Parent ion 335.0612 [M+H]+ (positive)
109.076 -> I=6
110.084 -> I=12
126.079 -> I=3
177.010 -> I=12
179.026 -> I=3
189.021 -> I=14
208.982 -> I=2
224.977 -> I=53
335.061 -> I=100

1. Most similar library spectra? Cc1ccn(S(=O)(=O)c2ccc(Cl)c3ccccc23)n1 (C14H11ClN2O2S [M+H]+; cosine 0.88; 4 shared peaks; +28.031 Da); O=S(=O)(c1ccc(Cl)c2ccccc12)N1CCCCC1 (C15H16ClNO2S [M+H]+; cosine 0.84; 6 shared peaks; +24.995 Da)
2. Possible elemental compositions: C16H15ClN2O2S (-1.1 ppm), C13H13ClF2N2O4 (+2.2 ppm), C11H9F3N4O5 (+4.2 ppm); 51 CHNOPSFCl formulas within 5 ppm
3. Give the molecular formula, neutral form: C16H15ClN2O2S
4. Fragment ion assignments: 224.977 C10H6ClO2S+, 110.084 C6H10N2+, 109.076 C6H9N2+
5. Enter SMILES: CCc1nc(C)cn1S(=O)(=O)c1ccc(Cl)c2ccccc12
6. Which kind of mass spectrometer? Orbitrap ID-X
7. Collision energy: 20% (normalized)
